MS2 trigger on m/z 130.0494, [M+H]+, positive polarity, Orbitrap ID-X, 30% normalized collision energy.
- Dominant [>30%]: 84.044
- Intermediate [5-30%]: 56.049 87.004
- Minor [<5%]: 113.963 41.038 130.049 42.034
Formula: C5H7NO3
Rdbe: 3
Np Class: Amino acids and Peptides > Small peptides
Smiles: OC(=O)C1CCC(=O)N1
Name: L-Pyroglutamic acid
Reported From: Caenorhabditis elegans, Panax ginseng and 3 more
